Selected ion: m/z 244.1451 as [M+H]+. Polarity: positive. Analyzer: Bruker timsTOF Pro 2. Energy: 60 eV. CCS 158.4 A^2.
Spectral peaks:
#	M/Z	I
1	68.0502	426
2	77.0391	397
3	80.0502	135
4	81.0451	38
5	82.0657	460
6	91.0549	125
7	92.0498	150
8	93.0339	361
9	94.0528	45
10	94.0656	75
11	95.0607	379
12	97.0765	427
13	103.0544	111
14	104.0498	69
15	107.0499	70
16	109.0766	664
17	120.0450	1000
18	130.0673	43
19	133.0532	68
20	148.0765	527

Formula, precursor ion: C14H18N3O+
State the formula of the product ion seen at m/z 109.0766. C6H9N2+
From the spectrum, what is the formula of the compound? C14H17N3O
How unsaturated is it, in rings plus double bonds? 8
What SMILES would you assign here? Cc1nn(C)cc1CN1CCOc2ccccc21
Compound: 4-[(1,3-dimethyl-1H-pyrazol-4-yl)methyl]-3,4-dihydro-2H-1,4-benzoxazine
